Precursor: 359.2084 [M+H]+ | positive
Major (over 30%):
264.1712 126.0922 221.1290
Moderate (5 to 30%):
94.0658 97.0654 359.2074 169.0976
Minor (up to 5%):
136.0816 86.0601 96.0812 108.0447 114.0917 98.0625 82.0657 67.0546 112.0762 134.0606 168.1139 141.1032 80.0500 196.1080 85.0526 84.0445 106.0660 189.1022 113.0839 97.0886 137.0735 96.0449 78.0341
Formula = C19H26N4O3
Precursor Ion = C19H27N4O3+
Fragments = 264.1712 C14H22N3O2+; 221.1290 C12H17N2O2+; 126.0922 C7H12NO+
Groups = methoxy; tertiary amine; pyridine; pyrrolidine
Smiles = n1oc(CN2CC(OC)CC2COc2cccnc2)nc1C1CCCC1
Instrument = Bruker timsTOF Pro 2
Collision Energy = 20/40/60 eV combined
Ccs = 185.6
